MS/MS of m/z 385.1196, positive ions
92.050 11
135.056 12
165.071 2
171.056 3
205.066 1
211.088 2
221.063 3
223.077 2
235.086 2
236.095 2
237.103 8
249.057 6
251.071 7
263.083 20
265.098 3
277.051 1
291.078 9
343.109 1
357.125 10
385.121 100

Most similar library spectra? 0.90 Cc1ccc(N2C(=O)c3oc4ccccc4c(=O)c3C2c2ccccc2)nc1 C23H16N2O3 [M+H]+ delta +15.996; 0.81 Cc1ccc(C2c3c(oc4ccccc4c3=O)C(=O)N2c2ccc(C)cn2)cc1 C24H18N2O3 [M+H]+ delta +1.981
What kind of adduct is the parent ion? [M+H]+
Formulas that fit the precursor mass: C12H18F6N2O5 (+0.9 ppm), C16H22ClN4O3P (+1.4 ppm), C23H16N2O4 (+3.4 ppm), C11H16F4N8OS (+5.0 ppm), C9H18F5N6O3P (+6.5 ppm); 158 CHNOPSFCl formulas within 10 ppm
Proposed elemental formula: C23H16N2O4
Give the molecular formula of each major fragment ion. 263.083 C16H11N2O2+; 135.056 C7H7N2O+; 92.050 C6H6N+
Structure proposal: Cc1ccc(N2C(=O)c3oc4ccccc4c(=O)c3C2c2cccc(O)c2)nc1
MS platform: Bruker timsTOF Pro 2
CE: 20/40/60 eV combined
